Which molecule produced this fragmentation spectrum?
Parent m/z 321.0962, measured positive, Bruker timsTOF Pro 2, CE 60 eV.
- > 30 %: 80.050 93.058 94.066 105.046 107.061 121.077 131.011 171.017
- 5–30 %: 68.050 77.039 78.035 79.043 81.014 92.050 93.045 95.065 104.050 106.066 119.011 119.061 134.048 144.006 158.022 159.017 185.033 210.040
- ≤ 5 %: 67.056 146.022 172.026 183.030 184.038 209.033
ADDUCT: [M+H]+
FORMULA: C15H11F3N4O
RDBE: 11
SMILES: Cn1cc(C2CC2c2nc(-c3cc(F)c(F)c(F)c3)no2)cn1
